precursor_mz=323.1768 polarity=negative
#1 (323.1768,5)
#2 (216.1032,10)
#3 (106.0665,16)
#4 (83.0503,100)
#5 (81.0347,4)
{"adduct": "[M-H]-", "formula": "C20H24N2O2", "smiles": "Cc1cccc(NC(=O)CCCCC(=O)Nc2cccc(C)c2)c1", "instrument": "Orbitrap ID-X", "collision_energy": "NCE 30"}
